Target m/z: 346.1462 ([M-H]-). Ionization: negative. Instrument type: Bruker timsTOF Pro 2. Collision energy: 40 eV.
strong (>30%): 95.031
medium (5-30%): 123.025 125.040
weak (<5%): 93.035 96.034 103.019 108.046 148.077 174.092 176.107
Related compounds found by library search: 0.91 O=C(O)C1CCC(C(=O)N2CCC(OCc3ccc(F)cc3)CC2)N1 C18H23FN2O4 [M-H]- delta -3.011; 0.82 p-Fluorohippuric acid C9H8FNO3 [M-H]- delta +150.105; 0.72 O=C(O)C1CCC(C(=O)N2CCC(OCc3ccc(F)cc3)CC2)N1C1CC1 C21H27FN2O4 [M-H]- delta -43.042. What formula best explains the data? C19H22FNO4. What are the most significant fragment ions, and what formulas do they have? 125.040 C7H6FO-, 123.025 C7H4FO-, 95.031 C6H4F-. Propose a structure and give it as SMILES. O=C(O)C12CC(C(=O)N3CCC(OCc4ccc(F)cc4)CC3)(C1)C2.
